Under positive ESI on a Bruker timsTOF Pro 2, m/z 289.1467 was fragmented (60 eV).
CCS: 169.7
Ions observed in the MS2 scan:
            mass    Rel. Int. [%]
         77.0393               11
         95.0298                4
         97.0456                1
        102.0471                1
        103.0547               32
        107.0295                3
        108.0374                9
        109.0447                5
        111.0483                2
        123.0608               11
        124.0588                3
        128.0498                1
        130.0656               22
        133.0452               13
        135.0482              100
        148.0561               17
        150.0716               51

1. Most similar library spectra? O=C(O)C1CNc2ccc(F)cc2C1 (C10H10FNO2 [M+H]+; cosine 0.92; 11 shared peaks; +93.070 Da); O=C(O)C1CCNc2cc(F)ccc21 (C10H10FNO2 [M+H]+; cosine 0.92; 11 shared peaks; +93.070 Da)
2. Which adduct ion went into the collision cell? [M+H]+
3. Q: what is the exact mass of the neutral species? 288.1386
4. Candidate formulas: C15H17FN4O (+2.7 ppm), C10H17F5N4 (+7.2 ppm), C12H21FN4OS (-9.0 ppm); 22 CHNOPSFCl formulas within 10 ppm
5. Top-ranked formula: C15H17FN4O
6. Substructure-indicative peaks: 109.0447 = fluorobenzyl
7. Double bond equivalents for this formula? 9
8. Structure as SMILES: Cc1cc(NC(=O)CN2CCc3ccc(F)cc32)n(C)n1
